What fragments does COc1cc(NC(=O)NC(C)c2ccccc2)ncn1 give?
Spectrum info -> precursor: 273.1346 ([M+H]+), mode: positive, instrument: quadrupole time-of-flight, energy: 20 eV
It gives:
105.070|1.00 "C8H9+"
126.067|0.20 "C5H8N3O+"
152.046|0.32 "C6H6N3O2+"
169.073|0.83 "C6H9N4O2+"
Collision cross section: 161.5
